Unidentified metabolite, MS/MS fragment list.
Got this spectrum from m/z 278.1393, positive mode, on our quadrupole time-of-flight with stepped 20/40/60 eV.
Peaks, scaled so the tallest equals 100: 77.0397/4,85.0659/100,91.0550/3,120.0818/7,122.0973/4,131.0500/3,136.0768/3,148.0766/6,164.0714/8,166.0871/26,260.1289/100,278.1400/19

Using [M+H]+, the arithmetic 278.1393 - 1.0073 gives 277.1320 Da for M.
16 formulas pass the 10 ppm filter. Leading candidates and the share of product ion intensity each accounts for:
C8H19N7O2S -0.3 ppm, 97%
C15H19NO4 +2.2 ppm, 100%
C13H21F2NOS +3.0 ppm, 84%
C9H20N5O3P +5.9 ppm, 93%
C8H16FN7O3 +7.8 ppm, 100%
Equal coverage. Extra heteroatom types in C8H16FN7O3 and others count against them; C15H19NO4 stands (+2.2 ppm, RDBE 7).
The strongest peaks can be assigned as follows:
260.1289 C15H18NO3+, loss of water (H2O)
166.0871 C9H12NO2+, loss of C6H8O2
164.0714 C9H10NO2+, loss of C6H10O2
148.0766 C9H10NO+, loss of C6H10O3
136.0768 C8H10NO+, loss of C7H10O3
122.0973 C8H12N+, loss of C7H8O4
120.0818 C8H10N+, loss of C7H10O4
85.0659 C5H9O+, loss of C10H11NO3
77.0397 C6H5+, loss of C9H15NO4; phenyl
Substructure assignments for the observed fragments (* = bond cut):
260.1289 *C(=O)c1cc(NC(=O)C2CCCCO2)c(C)cc1C
166.0871 *Nc1cc(C(=O)O)c(C)cc1C
164.0714 *Nc1cc(C(=O)O)c(C)cc1C
122.0973 *Nc1cc(*)c(C)cc1C
This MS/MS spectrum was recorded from c1(C)cc(C)c(NC(=O)C2CCCCO2)cc1C(=O)O, which has the formula C15H19NO4.
